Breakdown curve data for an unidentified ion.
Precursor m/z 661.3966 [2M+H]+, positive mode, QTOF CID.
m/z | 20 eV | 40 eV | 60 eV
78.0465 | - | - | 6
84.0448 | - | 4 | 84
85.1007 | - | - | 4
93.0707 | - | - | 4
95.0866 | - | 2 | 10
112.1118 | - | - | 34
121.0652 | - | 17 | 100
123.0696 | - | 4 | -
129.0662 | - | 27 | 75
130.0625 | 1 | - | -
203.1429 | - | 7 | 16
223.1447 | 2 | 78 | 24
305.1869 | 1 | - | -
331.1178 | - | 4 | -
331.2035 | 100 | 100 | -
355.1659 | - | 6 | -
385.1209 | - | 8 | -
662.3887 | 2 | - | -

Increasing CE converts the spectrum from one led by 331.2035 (C19H27N2O3+) to one led by 121.0652 (C8H9O+).
fragments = 331.2035 C19H27N2O3+; 223.1447 C12H19N2O2+; 203.1429 C14H19O+; 129.0662 C5H9N2O2+; 121.0652 C8H9O+; 112.1118 C7H14N+; 84.0448 C4H6NO+
formula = C19H26N2O3
smiles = COc1ccc(C2(CNC(=O)C3CCC(=O)N3)CCCCC2)cc1
